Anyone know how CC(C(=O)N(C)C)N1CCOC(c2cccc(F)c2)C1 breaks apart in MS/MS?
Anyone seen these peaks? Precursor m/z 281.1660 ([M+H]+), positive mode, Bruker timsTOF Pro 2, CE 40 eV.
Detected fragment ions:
|m/z|Abund|
|---|---|
|208.114|100|
|178.104|7|
|164.088|60|
|147.061|9|
|136.057|13|
|123.061|14|
|109.046|19|
